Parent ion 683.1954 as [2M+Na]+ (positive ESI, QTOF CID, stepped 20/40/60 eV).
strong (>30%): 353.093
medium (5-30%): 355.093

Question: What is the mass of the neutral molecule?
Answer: 330.1038
Question: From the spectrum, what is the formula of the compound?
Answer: C17H18N2O3S
